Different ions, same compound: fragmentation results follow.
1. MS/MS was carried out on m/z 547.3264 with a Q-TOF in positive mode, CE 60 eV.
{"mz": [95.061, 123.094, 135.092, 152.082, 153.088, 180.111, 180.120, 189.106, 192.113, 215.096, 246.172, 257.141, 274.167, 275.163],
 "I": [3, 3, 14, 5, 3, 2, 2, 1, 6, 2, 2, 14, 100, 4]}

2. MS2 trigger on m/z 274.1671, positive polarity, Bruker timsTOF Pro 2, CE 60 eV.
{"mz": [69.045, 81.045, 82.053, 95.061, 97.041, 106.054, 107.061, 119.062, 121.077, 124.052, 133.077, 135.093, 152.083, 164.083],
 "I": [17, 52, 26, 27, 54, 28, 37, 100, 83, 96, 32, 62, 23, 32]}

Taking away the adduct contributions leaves 273.1596 from 547.3264 as [2M+H]+, 273.1598 from 274.1671 as [M+H]+.
formula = C14H19N5O
fragments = from the [2M+H]+ precursor, 274.167 C14H20N5O+, 257.141 C14H17N4O+, 192.113 C10H14N3O+, 152.082 C7H10N3O+, 135.092 C8H11N2+
smiles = CCn1ccnc(NCC2CCc3nccn3C2)c1=O
